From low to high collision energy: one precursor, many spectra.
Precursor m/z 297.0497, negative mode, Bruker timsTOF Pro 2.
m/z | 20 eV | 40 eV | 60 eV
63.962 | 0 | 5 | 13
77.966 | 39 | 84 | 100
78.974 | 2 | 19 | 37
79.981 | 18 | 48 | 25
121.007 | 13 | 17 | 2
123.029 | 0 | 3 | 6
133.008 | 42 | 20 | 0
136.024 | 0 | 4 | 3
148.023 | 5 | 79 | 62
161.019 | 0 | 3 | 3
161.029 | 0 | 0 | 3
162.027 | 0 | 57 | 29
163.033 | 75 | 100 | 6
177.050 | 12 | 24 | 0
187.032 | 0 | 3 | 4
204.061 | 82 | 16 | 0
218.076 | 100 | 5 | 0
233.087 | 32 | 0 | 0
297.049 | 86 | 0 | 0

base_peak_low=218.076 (C11H12N3S-); base_peak_high=77.966 (NO2S-)
Anyone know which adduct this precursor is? [M-H]-
Which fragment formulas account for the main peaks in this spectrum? 218.076 C11H12N3S-; 204.061 C10H10N3S-; 177.050 C9H9N2S-; 163.033 C8H7N2S-; 162.027 C8H6N2S-; 148.023 C8H6NS-; 133.008 C3H5N2O2S-; 121.007 C2H5N2O2S-
Molecular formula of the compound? C11H14N4O2S2
Name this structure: N-[1-(4-methyl-1,3-benzothiazol-2-yl)azetidin-3-yl]aminosulfonamide
Proposed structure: Cc1cccc2sc(N3CC(NS(N)(=O)=O)C3)nc12
